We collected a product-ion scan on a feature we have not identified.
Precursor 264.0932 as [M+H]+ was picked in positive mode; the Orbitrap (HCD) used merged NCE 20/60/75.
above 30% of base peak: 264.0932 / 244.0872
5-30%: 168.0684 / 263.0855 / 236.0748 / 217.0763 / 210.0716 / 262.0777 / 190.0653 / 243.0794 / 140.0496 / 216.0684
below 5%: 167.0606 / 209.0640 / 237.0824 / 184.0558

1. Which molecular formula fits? C16H10FN3
2. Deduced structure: Fc1ccc(-c2ccc3c(c2)[nH]c2ccncc23)cn1
